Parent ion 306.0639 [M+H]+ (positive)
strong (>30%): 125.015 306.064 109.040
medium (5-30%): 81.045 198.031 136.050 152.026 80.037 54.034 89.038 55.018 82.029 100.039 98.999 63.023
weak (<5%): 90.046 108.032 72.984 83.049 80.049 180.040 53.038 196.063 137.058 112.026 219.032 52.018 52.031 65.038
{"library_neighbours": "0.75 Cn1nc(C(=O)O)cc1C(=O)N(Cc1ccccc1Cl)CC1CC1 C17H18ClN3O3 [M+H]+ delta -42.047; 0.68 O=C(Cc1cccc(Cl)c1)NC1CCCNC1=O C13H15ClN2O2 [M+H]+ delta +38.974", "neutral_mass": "305.0567", "formula": "C14H12ClN3O3", "diagnostic_ions": "125.015 = chlorobenzyl", "smiles": "O=C(O)CN(Cc1ccc(Cl)cc1)C(=O)c1ccnnc1", "instrument": "Orbitrap ID-X, MSn scans merged into one pseudo-MS2", "collision_energy": "NCE 20/30/40/60 merged"}
